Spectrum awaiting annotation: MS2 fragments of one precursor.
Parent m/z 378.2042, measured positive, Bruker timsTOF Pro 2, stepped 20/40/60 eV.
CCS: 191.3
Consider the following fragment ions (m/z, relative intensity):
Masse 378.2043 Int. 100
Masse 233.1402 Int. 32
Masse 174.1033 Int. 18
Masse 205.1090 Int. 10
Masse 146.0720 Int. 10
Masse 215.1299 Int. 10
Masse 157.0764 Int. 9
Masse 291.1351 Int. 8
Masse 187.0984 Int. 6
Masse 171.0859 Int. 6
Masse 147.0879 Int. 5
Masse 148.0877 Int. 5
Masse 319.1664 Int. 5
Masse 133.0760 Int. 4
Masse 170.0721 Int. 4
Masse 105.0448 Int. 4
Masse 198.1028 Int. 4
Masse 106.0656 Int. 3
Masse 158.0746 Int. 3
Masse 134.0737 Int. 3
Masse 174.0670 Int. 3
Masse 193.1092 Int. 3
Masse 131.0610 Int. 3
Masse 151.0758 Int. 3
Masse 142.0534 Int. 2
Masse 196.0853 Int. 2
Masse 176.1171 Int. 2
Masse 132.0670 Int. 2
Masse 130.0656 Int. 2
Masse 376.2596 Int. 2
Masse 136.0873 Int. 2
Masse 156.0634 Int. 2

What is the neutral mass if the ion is [M+H]+? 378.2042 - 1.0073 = 377.1969 Da.
Accurate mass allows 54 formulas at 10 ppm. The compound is C20H23N7O (+1.4 ppm, 13 rings plus double bonds).
Main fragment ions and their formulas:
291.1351 C16H15N6+, loss of C4H9NO
233.1402 C12H17N4O+, loss of C8H7N3
215.1299 C12H15N4+, loss of C8H9N3O
205.1090 C10H13N4O+, loss of C10H11N3
174.1033 C10H12N3+, loss of C10H12N4O
157.0764 C10H9N2+, loss of C10H15N5O
146.0720 C8H8N3+, loss of C12H16N4O
Observed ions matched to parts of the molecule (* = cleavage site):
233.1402 *C1CCN(c2nc(C(=O)NC)nc(C)c2C)C1
215.1299 *N1CCC(Nc2ccnc3cnccc23)C1
174.1033 *c1nc(C)c(C)c(N2CCC(*)C2)n1
146.0720 *Nc1ccnc2cnccc12
Compound: CNC(=O)c1nc(C)c(C)c(N2CCC(Nc3ccnc4cnccc34)C2)n1; Formula: C20H23N7O
